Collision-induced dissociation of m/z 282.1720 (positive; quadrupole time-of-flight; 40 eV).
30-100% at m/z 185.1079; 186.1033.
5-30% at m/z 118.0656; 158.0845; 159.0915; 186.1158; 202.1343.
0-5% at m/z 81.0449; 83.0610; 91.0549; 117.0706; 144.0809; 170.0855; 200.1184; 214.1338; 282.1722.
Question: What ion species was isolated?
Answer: [M+H]+
Question: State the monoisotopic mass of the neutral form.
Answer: 281.1640
Question: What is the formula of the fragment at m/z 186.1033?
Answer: C11H12N3+
Question: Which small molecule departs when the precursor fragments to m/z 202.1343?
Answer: C4H4N2
Question: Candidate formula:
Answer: C16H19N5
Question: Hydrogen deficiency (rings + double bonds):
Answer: 10
Question: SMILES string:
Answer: Cc1nccn1-c1ccc(C(C)NCc2cc[nH]n2)cc1
